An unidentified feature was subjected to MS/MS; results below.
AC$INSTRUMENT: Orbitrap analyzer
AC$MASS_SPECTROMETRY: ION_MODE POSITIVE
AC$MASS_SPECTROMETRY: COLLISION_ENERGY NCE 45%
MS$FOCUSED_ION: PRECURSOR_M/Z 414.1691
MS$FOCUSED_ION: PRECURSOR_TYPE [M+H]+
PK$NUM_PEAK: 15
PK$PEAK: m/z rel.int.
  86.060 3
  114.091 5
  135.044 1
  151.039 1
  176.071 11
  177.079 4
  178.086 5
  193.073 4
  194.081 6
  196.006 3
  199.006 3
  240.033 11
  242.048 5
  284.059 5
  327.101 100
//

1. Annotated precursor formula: C18H28N3O6S+
2. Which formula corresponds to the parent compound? C18H27N3O6S
3. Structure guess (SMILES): O(C)c1ccc(S(=O)(=O)N2CCOCC2)cc1C(=O)NCCN1CCOCC1
